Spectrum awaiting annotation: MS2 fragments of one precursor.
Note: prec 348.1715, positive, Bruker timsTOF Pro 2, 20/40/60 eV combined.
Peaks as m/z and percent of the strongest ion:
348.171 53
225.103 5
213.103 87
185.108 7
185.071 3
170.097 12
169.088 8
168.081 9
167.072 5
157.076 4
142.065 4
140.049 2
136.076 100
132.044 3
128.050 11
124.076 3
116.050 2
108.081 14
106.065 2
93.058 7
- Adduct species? [M+H]+
- Neutral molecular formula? C21H21N3O2
- Structural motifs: amide; benzene ring; pyridine
- SMILES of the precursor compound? Cc1cc(C)c(CNC(=O)c2cc(C3CC3)nc3ccccc23)c(=O)[nH]1
